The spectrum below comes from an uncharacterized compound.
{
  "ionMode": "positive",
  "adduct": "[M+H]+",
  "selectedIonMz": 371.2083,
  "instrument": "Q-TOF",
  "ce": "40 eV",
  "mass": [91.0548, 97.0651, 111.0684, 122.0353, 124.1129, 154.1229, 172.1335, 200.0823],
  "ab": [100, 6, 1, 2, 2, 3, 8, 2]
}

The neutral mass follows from [M+H]+ as 371.2083 - 1.0073 = 370.2010 Da.
Tolerance 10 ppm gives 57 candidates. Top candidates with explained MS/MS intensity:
C13H26N10OS -0.4 ppm, 98%
C20H26N4O3 +1.4 ppm, 100%
C17H27FN4O4 -1.6 ppm, 98%
C18H31N2O4P -3.0 ppm, 100%
C19H31ClN2O3 -3.5 ppm, 100%
Equal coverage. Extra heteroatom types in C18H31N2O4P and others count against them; C20H26N4O3 stands (+1.4 ppm, RDBE 10).
With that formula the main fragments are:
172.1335 C9H18NO2+, loss of C11H9N3O
97.0651 C6H9O+, loss of C14H18N4O2
91.0548 C7H7+, loss of C13H20N4O3; benzyl/tropylium
Here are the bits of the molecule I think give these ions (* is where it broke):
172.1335 *N1CC(C)OC2(CCOCC2)C1
97.0651 *CC1(*)CCOCC1
91.0548 *Cc1ccccc1
Confirmed: O1C(C)CN(C(=O)Nc2cnn(Cc3ccccc3)c2)CC12CCOCC2 (C20H26N4O3).
